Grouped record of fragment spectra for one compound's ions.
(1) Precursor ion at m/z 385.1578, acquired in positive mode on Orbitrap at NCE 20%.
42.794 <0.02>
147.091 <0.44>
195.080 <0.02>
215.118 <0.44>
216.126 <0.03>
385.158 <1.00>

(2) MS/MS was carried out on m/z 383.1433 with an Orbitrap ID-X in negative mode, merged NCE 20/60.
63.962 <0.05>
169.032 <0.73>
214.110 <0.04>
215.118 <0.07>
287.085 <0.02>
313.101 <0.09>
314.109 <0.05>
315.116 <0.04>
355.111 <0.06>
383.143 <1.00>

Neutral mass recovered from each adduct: 384.1505 from 385.1578 as [M+H]+; 384.1506 from 383.1433 as [M-H]-.
1. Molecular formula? C21H24N2O3S
2. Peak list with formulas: from the [M-H]- precursor, 355.111 C19H19N2O3S-, 313.101 C17H17N2O2S-, 215.118 C13H15N2O-, 169.032 C8H9O2S-, 63.962 O2S-
3. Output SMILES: Cc1ccc(S(=O)(=O)Nc2ccc3c(c2)CCCN3C(=O)C2CC2)cc1C
